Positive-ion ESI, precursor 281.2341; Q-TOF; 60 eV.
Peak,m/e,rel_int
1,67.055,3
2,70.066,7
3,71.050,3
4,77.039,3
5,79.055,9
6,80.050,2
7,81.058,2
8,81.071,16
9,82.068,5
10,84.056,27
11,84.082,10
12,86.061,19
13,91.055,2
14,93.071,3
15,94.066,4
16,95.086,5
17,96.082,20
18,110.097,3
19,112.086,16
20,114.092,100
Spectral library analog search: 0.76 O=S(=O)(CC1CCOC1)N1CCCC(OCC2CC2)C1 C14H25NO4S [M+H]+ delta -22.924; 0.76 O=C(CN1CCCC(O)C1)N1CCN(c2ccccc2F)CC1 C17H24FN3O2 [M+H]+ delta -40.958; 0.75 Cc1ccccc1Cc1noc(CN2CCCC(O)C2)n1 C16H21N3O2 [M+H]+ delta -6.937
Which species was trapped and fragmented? [M+H]+
What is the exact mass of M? 280.2263
Possible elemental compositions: C15H28N4O (+1.8 ppm), C12H29FN4O2 (-2.3 ppm), C8H25FN10 (+7.3 ppm)
Candidate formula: C15H28N4O
Key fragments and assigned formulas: 114.092 C6H12NO+, 96.082 C6H10N+, 84.056 C3H6N3+
Predicted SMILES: CCn1c(C)nnc1CN1CCCC1(CO)CC(C)C
Compound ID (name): {1-[(4-ethyl-5-methyl-4H-1,2,4-triazol-3-yl)methyl]-2-(2-methylpropyl)pyrrolidin-2-yl}methanol
